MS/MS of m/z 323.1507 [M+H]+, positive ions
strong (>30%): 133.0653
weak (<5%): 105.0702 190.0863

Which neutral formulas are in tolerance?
C9H20FN8O2P (+1.0 ppm), C18H18N4O2 (+1.4 ppm), C13H21F3N4S (-1.5 ppm), C18H23FO2S (+9.8 ppm); 41 CHNOPSFCl formulas within 10 ppm
Neutral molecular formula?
C18H18N4O2
Note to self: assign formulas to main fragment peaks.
190.0863 C11H12NO2+, 133.0653 C9H9O+, 105.0702 C8H9+
Structure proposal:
Cc1cccc(C)c1C(=O)NCC(=O)Nc1ccc2c[nH]nc2c1
MS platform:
Bruker timsTOF Pro 2
Energy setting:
20 eV
Collision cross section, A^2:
186.9
